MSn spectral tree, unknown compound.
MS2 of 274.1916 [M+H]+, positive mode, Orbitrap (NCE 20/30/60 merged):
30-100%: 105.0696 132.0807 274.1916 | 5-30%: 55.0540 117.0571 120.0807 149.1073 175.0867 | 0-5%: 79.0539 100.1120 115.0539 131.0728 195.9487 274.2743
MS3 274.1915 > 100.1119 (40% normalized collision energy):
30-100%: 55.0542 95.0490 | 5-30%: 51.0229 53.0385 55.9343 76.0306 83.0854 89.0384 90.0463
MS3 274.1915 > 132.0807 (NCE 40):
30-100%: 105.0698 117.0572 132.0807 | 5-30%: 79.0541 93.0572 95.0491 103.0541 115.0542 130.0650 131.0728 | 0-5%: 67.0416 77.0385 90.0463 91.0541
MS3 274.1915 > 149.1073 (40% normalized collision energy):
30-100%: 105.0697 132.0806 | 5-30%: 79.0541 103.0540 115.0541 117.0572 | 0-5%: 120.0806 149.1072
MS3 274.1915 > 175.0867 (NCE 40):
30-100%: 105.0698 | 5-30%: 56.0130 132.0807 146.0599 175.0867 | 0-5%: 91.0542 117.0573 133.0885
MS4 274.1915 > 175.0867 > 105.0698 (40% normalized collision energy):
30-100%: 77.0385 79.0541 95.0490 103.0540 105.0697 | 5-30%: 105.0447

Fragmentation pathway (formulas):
C16H24N3O+ -(C10H10N2O)-> C6H14N+
C16H24N3O+ -(C7H14N2O)-> C9H10N+
C16H24N3O+ -(C7H11NO)-> C9H13N2+
C16H24N3O+ -(C6H13N)-> C10H11N2O+ -(C2H2N2O)-> C8H9+
Give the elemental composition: C16H23N3O
Report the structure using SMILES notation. O=C(NCc1ccc2c(c1)CNC2)NC1CCCCC1
